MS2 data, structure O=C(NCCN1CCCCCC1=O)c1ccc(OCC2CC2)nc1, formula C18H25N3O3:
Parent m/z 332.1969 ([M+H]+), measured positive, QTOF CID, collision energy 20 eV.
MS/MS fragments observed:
strong (>30%): 332.198 278.150 140.108 139.124
medium (5-30%): 176.072 157.135 122.025
weak (<5%): 314.187 260.140 219.114 165.067
CCS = 189.6
